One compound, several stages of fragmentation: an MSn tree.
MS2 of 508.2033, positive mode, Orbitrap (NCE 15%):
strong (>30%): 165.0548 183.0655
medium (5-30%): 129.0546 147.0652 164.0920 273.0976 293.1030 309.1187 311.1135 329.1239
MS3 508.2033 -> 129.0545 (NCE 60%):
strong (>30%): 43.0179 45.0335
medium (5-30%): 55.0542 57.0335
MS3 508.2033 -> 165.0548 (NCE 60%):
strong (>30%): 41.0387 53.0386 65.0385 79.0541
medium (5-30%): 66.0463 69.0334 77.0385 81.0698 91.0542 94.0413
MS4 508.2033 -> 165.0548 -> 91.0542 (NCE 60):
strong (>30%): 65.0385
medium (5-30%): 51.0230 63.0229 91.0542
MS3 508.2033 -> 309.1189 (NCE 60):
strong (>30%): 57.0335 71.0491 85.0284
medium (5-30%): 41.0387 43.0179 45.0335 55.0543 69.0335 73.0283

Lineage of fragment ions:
C21H34NO13+ -(C15H25NO10)-> C6H9O3+
C21H34NO13+ -(C12H25NO10)-> C9H9O3+ -(C2H2O3)-> C7H7+
C21H34NO13+ -(C9H13NO4)-> C12H21O9+
How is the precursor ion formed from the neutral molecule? [M+NH4]+. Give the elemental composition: C21H30O13. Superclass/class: Terpene glycosides. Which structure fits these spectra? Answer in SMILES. CC1=CC(=O)C2(OC3OC(C)C(O)C(O)C3O)C=COC(OC3OC(CO)C(O)C(O)C3O)C12. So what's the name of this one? Teucardoside.
